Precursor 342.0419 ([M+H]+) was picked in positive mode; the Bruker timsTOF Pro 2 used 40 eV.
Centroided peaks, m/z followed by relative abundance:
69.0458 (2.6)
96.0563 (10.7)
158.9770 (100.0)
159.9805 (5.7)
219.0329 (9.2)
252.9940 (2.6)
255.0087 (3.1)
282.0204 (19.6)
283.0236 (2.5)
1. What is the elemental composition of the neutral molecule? C14H13Cl2N3O3
2. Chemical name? methyl 2-{4-[2-(2,3-dichlorophenyl)acetamido]-1H-pyrazol-1-yl}acetate
3. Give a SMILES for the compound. COC(=O)Cn1cc(NC(=O)Cc2cccc(Cl)c2Cl)cn1
